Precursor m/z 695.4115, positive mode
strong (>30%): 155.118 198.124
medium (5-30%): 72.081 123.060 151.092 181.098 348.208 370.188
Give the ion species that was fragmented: [2M+H]+. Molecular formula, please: C19H26FN3O2. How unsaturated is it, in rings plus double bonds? 8. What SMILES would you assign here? C1(CNC(=O)NC(CC)c2ccc(C)c(F)c2)CC(=O)N(C2CC2)C1. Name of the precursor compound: 3-[(1-cyclopropyl-5-oxopyrrolidin-3-yl)methyl]-1-[(1S)-1-(3-fluoro-4-methylphenyl)propyl]urea. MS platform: Bruker timsTOF Pro 2. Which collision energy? 40 eV. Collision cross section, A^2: 257.3.
